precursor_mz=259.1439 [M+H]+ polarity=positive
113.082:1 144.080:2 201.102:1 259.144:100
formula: C15H18N2O2
precursor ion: C15H19N2O2+
groups: amide; alcohol; benzene ring; pyridine
smiles: Cc1cc(C(=O)N(C)C(C)CO)c2ccccc2n1
instrument: Orbitrap ID-X
collision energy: NCE 20%
